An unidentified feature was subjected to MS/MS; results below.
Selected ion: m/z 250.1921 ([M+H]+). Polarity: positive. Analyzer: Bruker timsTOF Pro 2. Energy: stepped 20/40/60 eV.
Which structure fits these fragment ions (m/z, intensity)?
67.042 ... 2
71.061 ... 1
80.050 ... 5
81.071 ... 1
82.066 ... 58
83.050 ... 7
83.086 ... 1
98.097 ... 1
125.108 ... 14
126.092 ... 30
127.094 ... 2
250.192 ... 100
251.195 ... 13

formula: C14H23N3O
smiles: C1CCCCC1c1noc(CC2CCNCC2)n1
